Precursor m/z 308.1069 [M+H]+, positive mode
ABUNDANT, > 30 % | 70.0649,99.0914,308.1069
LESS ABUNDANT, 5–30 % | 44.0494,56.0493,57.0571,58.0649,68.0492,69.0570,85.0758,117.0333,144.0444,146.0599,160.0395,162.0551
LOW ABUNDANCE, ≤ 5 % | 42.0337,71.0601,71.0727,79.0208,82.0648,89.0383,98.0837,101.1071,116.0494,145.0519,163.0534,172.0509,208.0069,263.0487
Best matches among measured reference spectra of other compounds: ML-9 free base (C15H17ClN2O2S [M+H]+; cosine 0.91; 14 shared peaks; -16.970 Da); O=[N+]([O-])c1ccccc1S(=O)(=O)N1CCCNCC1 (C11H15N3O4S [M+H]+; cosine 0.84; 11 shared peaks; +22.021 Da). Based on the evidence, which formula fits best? C14H17N3O3S. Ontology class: Isoquinolones and derivatives. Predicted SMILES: O=S(=O)(c1cccc2c(=O)[nH]ccc12)N1CCCNCC1. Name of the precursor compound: Hydroxyfasudil. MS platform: Orbitrap ID-X. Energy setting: NCE 20/45/60 merged.
